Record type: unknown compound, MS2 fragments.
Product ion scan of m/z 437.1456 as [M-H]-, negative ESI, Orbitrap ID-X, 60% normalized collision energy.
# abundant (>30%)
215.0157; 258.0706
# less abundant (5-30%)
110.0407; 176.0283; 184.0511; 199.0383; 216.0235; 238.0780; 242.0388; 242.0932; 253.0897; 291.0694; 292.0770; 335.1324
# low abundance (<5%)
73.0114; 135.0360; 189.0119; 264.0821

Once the [M-H]- adduct is accounted for, M = 437.1456 + 1.0073 = 438.1529 Da.
Of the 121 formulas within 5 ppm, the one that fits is C23H23FN4O2S (+0.7 ppm, RDBE 14).
Main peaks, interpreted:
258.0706 C13H12N3OS-, loss of C10H10FNO
242.0388 C12H8N3OS-, loss of C11H14FNO
216.0235 C10H6N3OS-, loss of C13H16FNO
215.0157 C10H5N3OS-, loss of C13H17FNO
189.0119 C9H5N2OS-, loss of C14H17FN2O
184.0511 C10H6N3O-, loss of C13H16FNOS
176.0283 C8H6N3S-, loss of C15H16FNO2
110.0407 C6H5FN-, loss of C17H17N3O2S
73.0114 C3H5S-, loss of C20H17FN4O2
These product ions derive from CCC(SC1=Nc2ccccc2C2=NC(C(C)C)C(=O)N12)C(=O)Nc1ccc(F)cc1, molecular formula C23H23FN4O2S.
